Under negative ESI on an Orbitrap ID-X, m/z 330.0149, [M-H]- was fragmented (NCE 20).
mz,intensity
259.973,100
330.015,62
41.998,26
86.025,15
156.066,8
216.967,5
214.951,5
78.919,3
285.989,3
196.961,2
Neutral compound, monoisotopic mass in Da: 331.0219
Provide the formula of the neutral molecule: C13H15BrFNO3
For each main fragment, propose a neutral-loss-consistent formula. 259.973 C9H8BrFNO2-; 216.967 C8H7BrFO-; 214.951 C8H5BrFO-; 156.066 C7H10NO3-; 86.025 C3H4NO2-; 41.998 CNO-
Number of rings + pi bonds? 6
In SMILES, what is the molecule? CC(O)(C(=O)NC1CC(O)C1)c1ccc(F)c(Br)c1
